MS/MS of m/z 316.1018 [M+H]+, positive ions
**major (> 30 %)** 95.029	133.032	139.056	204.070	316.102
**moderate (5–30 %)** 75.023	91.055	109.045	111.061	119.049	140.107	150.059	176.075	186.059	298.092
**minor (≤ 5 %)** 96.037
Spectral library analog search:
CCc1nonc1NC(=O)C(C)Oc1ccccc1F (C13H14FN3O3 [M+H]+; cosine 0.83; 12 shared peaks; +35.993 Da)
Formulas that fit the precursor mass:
C14H18FNO4S (+1.5 ppm), C9H14ClN9O2 (-4.4 ppm), C14H15F2NO5 (+8.6 ppm); 45 CHNOPSFCl formulas within 10 ppm
Which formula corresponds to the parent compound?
C14H18FNO4S
What's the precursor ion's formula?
C14H19FNO4S+
What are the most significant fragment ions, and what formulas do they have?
150.059 C5H12NO2S+, 139.056 C8H8FO+, 133.032 C5H9O2S+, 109.045 C7H6F+, 95.029 C6H4F+
Diagnostic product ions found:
109.045 = fluorobenzyl
Best-matching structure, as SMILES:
C1C(CNC(=O)C(C)Oc2cccc(F)c2)CCS1(=O)=O
Which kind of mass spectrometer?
Bruker timsTOF Pro 2
Collision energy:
stepped 20/40/60 eV
Collision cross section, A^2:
171.9
